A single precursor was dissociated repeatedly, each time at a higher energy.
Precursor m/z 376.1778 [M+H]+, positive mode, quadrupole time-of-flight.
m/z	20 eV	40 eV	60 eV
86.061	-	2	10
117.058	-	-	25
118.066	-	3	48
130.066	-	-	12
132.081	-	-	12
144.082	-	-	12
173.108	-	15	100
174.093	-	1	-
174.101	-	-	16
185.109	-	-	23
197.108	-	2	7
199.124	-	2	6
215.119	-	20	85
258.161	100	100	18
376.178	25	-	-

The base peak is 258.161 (C15H20N3O+) when the collision energy is low and 173.108 (C11H13N2+) when it is high.
Empirical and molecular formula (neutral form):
C21H21N5O2
Annotated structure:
C1OCCN(C(=O)c2ccc(C#N)[nH]2)C1c1c(C)nn(-c2ccccc2)c1C
Give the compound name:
5-[3-(3,5-dimethyl-1-phenyl-1H-pyrazol-4-yl)morpholine-4-carbonyl]-1H-pyrrole-2-carbonitrile
